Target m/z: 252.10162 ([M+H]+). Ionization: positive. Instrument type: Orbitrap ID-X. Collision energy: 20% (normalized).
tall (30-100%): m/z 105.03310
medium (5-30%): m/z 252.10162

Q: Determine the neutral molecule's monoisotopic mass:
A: 251.0946
Q: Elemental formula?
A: C16H13NO2
Q: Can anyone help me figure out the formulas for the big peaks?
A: 105.03310 C7H5O+
Q: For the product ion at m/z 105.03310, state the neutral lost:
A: C9H9NO
Q: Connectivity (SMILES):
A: COc1ccc2[nH]c(C(=O)c3ccccc3)cc2c1
